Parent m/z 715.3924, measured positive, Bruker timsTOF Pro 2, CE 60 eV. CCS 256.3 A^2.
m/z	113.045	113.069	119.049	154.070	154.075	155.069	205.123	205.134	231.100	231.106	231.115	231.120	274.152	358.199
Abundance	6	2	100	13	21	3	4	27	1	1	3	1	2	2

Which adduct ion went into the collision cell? [2M+H]+. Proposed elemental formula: C17H23N7O2. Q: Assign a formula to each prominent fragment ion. 205.134 C12H17N2O+, 119.049 C8H7O+. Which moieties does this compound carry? amide, urea, benzene ring, piperazine. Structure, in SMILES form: Cc1ccc(C(=O)N2CCN(C(=O)NC(C)c3nnnn3C)CC2)cc1. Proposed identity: N-[1-(1-methyl-1H-1,2,3,4-tetrazol-5-yl)ethyl]-4-(4-methylbenzoyl)piperazine-1-carboxamide.
